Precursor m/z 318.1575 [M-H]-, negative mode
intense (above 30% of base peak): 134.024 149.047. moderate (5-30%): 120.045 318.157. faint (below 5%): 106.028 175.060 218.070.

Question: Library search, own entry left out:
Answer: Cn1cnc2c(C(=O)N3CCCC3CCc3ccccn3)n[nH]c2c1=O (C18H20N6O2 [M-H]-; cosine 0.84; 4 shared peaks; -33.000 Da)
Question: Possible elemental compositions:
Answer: C15H21N5O3 (+1.1 ppm), C15H29NO2S2 (+2.5 ppm), C10H21F4N5O2 (+5.1 ppm), C13H18FN9 (-6.7 ppm), C13H20F3N5O (+8.7 ppm); 20 CHNOPSFCl formulas within 10 ppm
Question: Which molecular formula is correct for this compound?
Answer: C15H21N5O3
Question: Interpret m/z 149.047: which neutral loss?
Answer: C9H15NO2
Question: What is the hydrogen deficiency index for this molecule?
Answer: 8
Question: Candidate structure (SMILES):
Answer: CC(C)C1COCCN(C(=O)c2n[nH]c3c(=O)n(C)cnc23)C1
Question: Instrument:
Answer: Bruker timsTOF Pro 2
Question: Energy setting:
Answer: 40 eV
Question: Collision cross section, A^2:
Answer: 179.9
